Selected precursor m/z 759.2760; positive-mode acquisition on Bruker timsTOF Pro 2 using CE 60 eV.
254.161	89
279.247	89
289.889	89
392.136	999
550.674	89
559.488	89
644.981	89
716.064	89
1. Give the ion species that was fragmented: [2M+Na]+
2. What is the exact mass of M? 368.1449
3. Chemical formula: C20H18F2N4O
4. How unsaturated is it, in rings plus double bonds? 13
